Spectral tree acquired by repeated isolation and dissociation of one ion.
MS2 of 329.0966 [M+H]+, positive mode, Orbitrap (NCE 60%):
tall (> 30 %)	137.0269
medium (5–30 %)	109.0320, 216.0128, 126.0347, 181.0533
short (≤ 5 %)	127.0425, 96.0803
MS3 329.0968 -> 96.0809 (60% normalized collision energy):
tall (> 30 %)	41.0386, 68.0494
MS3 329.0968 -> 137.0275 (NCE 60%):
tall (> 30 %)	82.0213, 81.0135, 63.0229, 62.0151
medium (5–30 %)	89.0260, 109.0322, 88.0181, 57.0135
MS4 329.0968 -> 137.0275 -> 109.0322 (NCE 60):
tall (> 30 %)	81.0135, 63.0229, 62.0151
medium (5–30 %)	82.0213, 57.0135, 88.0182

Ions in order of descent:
C14H18FN2O4S+ -(C8H8FNO4S)-> C6H10N+
State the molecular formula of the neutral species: C14H17FN2O4S. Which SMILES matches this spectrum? CS(=O)(=O)Nc1cc(C(=O)N2CCOCC23CC3)ccc1F.
